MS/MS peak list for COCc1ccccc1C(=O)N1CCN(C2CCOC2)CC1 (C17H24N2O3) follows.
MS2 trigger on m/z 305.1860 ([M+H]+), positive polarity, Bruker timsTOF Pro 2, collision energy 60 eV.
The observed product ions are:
- pic 65.039 intensité 5 "C5H5+"
- pic 91.054 intensité 100 "C7H7+"
- pic 119.050 intensité 30 "C8H7O+"
- pic 132.045 intensité 2 "C8H6NO+"
- pic 149.060 intensité 9 "C9H9O2+"
